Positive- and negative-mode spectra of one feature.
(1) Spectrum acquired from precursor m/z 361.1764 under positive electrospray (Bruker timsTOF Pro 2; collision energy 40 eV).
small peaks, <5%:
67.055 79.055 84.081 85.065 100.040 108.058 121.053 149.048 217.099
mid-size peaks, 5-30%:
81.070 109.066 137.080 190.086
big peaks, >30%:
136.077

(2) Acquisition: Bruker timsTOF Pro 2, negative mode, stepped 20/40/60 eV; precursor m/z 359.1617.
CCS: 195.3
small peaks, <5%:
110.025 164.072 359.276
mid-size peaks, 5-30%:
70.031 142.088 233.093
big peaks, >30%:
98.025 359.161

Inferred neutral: 360.1691 from 361.1764 as [M+H]+; 360.1690 from 359.1617 as [M-H]-
1. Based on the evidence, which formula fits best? C19H24N2O5
2. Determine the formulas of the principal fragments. from the [M-H]- precursor, 233.093 C12H13N2O3-, 142.088 C7H12NO2-, 98.025 C4H4NO2-, 70.031 C3H4NO-
3. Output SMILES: COc1ccc(N2CC(C(=O)NC3(CC(=O)O)CCCC3)CC2=O)cc1
